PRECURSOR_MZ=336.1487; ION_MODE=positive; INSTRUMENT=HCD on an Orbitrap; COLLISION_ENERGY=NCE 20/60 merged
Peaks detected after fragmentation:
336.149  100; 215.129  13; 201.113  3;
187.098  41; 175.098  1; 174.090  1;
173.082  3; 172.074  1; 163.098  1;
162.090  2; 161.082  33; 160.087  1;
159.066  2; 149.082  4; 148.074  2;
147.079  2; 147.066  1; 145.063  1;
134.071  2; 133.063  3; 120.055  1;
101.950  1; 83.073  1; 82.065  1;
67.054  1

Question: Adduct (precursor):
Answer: [M+H]+
Question: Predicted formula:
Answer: C15H21N5O2S
Question: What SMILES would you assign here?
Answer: c1(N2CCCC(NS(=O)(=O)C3CC3)C2)nc2cccnc2n1C
